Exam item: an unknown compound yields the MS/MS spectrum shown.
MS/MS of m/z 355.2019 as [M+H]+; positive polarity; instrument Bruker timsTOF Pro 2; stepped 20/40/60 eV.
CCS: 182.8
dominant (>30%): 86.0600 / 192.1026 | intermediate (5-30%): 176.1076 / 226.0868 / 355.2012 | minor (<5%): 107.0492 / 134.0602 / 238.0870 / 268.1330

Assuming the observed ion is [M+H]+, M is 355.2019 - 1.0073 = 354.1946 Da.
44 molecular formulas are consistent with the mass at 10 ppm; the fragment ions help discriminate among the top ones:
C21H26N2O3 +0.8 ppm, 100%
C14H26N8OS -1.1 ppm, 100%
C16H27ClN6O +3.2 ppm, 100%
Tie-break: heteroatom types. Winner C21H26N2O3 (+0.8 ppm, RDBE 10); runner-up C14H26N8OS needs more element kinds.
Taking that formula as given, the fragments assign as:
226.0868 C14H12NO2+, loss of C7H15NO
192.1026 C11H14NO2+, loss of C10H13NO
176.1076 C11H14NO+, loss of C10H13NO2
107.0492 C7H7O+, loss of C14H20N2O2; hydroxybenzyl
86.0600 C4H8NO+, loss of C17H19NO2
These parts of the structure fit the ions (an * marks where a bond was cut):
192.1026 *Cc1ccc(OCC(=O)NCC)cc1
176.1076 *CN1CC(C)(C)Oc2ccccc21
86.0600 *CC(=O)NCC
Final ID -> CCNC(=O)COc1ccc(CN2CC(C)(C)Oc3ccccc32)cc1 | C21H26N2O3
